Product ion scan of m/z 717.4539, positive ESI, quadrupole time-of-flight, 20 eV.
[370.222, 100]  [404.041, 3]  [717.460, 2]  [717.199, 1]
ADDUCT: [2M+Na]+
FORMULA: C18H29N5O2
FRAGMENTS: 370.222 C18H29N5NaO2+
